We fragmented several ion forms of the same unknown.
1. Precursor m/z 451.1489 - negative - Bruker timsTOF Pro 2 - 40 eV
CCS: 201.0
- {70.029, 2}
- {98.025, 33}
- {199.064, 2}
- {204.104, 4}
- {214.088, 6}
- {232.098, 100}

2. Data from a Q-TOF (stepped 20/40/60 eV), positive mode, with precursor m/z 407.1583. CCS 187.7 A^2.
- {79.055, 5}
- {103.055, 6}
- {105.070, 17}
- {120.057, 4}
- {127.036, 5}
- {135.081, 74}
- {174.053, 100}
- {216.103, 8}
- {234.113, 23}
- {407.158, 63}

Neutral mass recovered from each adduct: 406.1507 from 451.1489 as [M+HCOO]-, 406.1510 from 407.1583 as [M+H]+.
Candidate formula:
C21H21F3N2O3
Assign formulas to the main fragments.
from the [M+HCOO]- precursor, 232.098 C13H14NO3-; 98.025 C4H4NO2-
Inferred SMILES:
COc1ccc(CCNC(=O)C2CC(=O)N(c3cccc(C(F)(F)F)c3)C2)cc1
